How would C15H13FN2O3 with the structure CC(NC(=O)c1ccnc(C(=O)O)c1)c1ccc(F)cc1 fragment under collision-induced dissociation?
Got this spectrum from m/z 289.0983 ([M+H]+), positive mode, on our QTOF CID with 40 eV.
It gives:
{"ms2": [[123.061, 999, "C8H8F+"], [105.070, 191, "C8H9+"], [78.034, 159, "C5H4N+"], [103.054, 157, "C8H7+"], [121.041, 93], [185.065, 43], [77.039, 30, "C6H5+"], [200.051, 23]]}
